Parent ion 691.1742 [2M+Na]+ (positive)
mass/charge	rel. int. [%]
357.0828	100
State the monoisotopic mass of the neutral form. 334.0929
Which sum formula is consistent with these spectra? C17H13F3N2O2
Which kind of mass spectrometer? Bruker timsTOF Pro 2
CE: stepped 20/40/60 eV
Collision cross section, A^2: 252.5
